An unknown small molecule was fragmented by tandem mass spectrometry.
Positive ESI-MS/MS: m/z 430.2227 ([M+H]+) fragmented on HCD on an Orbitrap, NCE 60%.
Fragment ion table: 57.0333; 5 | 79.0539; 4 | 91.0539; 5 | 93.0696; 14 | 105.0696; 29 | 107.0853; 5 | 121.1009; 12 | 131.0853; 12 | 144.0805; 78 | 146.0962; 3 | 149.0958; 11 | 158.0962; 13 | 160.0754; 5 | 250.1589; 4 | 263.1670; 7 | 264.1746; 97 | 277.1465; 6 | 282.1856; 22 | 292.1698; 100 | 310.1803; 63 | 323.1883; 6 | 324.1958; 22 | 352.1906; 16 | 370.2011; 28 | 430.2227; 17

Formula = C24H31NO6
Groups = ester; alcohol; tertiary amine; piperidine; pyrrolidine
Name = Guan-fu base A
Smiles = C12(O)C(OC(C)=O)C3C(=C)CC14CC1C5C6(C)CC(OC(C)=O)CC5(C4C3O)C2N1C6
